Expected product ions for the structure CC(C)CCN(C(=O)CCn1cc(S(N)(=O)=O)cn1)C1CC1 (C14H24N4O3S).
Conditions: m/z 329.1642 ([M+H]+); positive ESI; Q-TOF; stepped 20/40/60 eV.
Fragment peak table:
72.0810 22
114.9973 3
126.0921 16
128.1442 100
130.9916 4
149.0018 3
182.1548 66
187.0175 3
202.0289 91
204.0267 5
329.1648 21
